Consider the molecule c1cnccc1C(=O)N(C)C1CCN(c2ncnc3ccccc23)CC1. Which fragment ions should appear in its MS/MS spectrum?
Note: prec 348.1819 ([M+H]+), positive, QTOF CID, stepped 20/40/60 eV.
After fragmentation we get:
(78.035 0.02), (106.030 0.09), (129.046 0.06), (131.061 0.05), (157.065 0.03), (158.072 0.56), (175.088 0.02), (184.088 0.04), (203.118 0.03), (212.119 0.15), (348.184 1.00)
